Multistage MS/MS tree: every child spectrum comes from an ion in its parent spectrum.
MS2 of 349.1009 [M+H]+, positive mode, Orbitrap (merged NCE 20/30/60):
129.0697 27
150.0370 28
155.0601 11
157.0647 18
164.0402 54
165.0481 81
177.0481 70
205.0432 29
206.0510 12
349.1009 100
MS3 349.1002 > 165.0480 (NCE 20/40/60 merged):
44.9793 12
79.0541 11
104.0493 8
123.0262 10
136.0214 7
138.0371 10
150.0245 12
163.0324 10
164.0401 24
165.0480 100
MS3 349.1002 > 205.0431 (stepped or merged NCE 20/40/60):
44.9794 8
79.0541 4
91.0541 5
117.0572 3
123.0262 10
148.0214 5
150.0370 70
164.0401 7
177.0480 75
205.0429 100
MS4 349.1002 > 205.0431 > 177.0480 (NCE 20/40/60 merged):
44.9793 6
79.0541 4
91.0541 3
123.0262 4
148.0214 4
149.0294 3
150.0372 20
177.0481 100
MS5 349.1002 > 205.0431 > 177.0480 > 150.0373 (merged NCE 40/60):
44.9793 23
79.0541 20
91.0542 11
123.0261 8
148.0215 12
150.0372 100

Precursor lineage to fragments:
C20H17N2O2S+ -(C12H8O2)-> C8H9N2S+
C20H17N2O2S+ -(C10H8O)-> C10H9N2OS+ -(CO)-> C9H9N2S+ -(CHN)-> C8H8NS+
{"formula": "C20H16N2O2S", "smiles": "Cc1cccc2sc(NC(=O)COc3ccc4ccccc4c3)nc12", "name": "N-(4-methylbenzo[d]thiazol-2-yl)-2-(naphthalen-2-yloxy)acetamide"}
